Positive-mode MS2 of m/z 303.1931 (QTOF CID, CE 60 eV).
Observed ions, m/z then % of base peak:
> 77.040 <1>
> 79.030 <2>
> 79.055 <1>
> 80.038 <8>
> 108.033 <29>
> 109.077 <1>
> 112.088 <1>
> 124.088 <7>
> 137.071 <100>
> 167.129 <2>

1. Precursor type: [M+H]+
2. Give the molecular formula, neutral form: C15H22N6O
3. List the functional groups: amide, pyrazole
4. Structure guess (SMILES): CCCc1cc(C(=O)N2CCn3c(nnc3C(C)C)C2)[nH]n1
5. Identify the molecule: 5-[3-(propan-2-yl)-5H,6H,7H,8H-[1,2,4]triazolo[4,3-a]pyrazine-7-carbonyl]-3-propyl-1H-pyrazole
